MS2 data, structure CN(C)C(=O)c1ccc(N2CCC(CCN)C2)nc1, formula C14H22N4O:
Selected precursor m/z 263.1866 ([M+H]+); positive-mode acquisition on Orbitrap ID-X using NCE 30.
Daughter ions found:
| m/z | rel. int. |
|---|---|
| 72.0443 | 5 |
| 98.0964 | 100 |
| 121.0396 | 10 |
| 166.0976 | 5 |
| 178.0977 | 11 |
| 218.1289 | 70 |
| 232.1447 | 3 |
| 246.1603 | 92 |
| 263.1869 | 10 |
